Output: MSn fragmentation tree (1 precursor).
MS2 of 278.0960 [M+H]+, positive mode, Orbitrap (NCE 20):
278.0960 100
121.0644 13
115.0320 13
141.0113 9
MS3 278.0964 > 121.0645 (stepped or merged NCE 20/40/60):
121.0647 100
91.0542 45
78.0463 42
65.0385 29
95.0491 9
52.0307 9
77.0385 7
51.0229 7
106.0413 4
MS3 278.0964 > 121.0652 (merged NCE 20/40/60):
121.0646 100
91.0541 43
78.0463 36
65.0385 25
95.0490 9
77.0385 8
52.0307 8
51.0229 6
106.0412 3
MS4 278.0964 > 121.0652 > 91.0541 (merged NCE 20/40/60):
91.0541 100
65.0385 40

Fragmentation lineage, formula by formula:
C13H16N3O2S+ -(C5H7N3OS)-> C8H9O+ -(CH2O)-> C7H7+
formula: C13H15N3O2S
smiles: N(C)c1ncc(C(=O)NCc2cccc(OC)c2)s1
